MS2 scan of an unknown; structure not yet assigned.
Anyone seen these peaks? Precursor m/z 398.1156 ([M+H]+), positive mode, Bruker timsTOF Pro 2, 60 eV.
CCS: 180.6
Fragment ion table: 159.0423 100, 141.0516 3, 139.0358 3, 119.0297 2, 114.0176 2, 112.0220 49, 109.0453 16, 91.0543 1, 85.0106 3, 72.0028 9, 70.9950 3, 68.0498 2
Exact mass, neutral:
397.1072
State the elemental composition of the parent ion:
C18H19F3N3O2S+
Key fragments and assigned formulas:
159.0423 C8H6F3+; 112.0220 C5H6NS+; 109.0453 C7H6F+
Formula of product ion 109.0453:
C7H6F+
Formula:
C18H18F3N3O2S
Which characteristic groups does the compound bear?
amide; lactam; benzene ring; thiazole; trifluoromethyl
Top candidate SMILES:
C(NC(=O)C1CC(=O)N(Cc2cccc(C(F)(F)F)c2)C1)c1nc(C)cs1
